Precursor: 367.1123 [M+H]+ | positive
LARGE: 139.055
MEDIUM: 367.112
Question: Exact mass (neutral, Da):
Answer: 366.1050
Question: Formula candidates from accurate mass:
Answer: C17H19FN2O4S (+0.2 ppm), C17H16F6O2 (-1.2 ppm), C12H26Cl2FN2O3P (+2.2 ppm), C12H14F4N6O3 (-3.6 ppm), C17H22ClF3OS (+5.0 ppm); 67 CHNOPSFCl formulas within 5 ppm
Question: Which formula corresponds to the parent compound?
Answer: C17H19FN2O4S
Question: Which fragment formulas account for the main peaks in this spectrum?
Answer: 139.055 C8H8FO+
Question: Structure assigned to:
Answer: 1-[(3-FLUORO-4-METHOXYPHENYL)METHYL]-3-(PYRROLIDINE-1-SULFONYL)-1,2-DIHYDROPYRIDIN-2-ONE
Question: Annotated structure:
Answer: COc1ccc(Cn2cccc(S(=O)(=O)N3CCCC3)c2=O)cc1F
Question: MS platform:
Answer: Orbitrap ID-X
Question: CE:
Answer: 20% (normalized)
